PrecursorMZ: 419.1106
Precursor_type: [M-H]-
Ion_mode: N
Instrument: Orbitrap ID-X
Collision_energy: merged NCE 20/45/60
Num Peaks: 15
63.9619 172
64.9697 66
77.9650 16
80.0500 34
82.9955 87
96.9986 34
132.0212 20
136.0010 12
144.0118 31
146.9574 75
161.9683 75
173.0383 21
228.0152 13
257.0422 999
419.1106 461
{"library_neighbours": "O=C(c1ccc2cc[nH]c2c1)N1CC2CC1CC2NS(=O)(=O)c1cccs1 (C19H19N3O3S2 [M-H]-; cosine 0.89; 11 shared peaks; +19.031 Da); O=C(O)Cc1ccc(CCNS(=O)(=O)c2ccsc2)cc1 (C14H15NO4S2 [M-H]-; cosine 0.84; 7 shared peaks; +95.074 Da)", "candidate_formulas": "C20H24N2O4S2 (+0.3 ppm), C13H21F5N6S2 (-2.5 ppm), C25H22Cl2N2 (+4.5 ppm); 117 CHNOPSFCl formulas within 5 ppm", "formula": "C20H24N2O4S2", "fragments": "257.0422 C10H13N2O2S2-; 82.9955 C4H3S-; 63.9619 O2S-", "smiles": "CCOc1ccc(CC(=O)N2CC3CC2CC3NS(=O)(=O)c2cccs2)cc1"}
